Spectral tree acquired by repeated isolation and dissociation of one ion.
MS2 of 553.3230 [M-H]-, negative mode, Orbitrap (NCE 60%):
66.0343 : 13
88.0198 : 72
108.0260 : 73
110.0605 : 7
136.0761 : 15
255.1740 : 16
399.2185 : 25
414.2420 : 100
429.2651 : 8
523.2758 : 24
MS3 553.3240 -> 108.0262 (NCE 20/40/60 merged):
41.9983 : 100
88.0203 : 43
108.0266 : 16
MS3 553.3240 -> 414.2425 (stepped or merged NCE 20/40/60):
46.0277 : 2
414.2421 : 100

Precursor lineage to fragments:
C33H43F2N2O3- -(C30H39NO2)-> C3H4F2NO-
C33H43F2N2O3- -(C5H11F2NO)-> C28H32NO2-
Molecular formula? C33H44F2N2O3
Q: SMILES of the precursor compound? CC1(C)CCC2(NC(=O)C(C)(F)F)CCC3(C)C(C(=O)C=C4C5(C)C=C(C#N)C(=O)C(C)(C)C5CCC43C)C2C1
Which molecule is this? Omaveloxolone
